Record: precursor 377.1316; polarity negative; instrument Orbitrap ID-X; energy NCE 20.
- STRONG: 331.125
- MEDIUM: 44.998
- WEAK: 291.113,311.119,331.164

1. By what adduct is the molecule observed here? [M+HCOO]-
2. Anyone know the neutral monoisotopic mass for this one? 332.1336
3. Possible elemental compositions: C18H18F2N2O2 (-0.7 ppm), C9H21FN4O8 (-2.8 ppm), C13H21F5N2S (-3.5 ppm), C11H15F3N8O (+3.9 ppm); 33 CHNOPSFCl formulas within 5 ppm
4. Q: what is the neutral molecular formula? C18H18F2N2O2
5. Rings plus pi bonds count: 10
6. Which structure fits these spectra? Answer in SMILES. O=C(NCCc1cccc(F)c1F)c1cc(=O)[nH]c2c1CCCC2
